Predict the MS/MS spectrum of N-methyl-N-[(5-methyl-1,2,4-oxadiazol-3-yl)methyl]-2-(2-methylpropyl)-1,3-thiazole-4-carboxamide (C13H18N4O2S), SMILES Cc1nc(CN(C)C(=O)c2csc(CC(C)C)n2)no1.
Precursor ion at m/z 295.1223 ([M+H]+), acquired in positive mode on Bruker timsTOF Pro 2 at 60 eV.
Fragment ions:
major [above 30% of base peak]: [83.9913,84.9754,99.0270,140.0537,168.0486]
moderate [5-30%]: [82.0663,98.0066,150.0379]
CCS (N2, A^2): 166.4
